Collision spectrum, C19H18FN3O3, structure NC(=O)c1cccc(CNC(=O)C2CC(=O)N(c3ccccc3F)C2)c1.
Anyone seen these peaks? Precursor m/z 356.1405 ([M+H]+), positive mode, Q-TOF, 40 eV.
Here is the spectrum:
m/z = 106.0656 117.0704 119.0494 124.0564 134.0607 135.0446 160.0760 178.0671 188.0712 212.0877 216.0659 222.0724 238.1027 240.0825 266.0985 339.1133
Intensity = 5 7 11 61 28 8 4 19 11 35 10 5 7 100 5 25
CCS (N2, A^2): 175.4
